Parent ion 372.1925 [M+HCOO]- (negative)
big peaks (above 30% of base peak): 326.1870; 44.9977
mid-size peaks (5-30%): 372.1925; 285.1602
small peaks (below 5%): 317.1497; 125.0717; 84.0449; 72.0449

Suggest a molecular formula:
C19H25N3O2
Which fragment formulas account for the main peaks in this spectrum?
326.1870 C19H24N3O2-, 285.1602 C17H21N2O2-
In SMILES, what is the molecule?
C(=O)(NCC1CCc2ccccc2CC1)Nc1c(C)noc1CC
Instrument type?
Orbitrap ID-X
CE:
15% (normalized)
